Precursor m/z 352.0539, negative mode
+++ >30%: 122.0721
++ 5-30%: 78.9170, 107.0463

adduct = [M-H]-
neutral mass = 353.0627
formula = C16H20BrNO3
diagnostic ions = 78.9170 = bromide
smiles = CC1C(O)CC2CCC1N2Cc1ccc(C(=O)O)cc1Br
instrument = Bruker timsTOF Pro 2
collision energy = 40 eV
ccs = 193.2
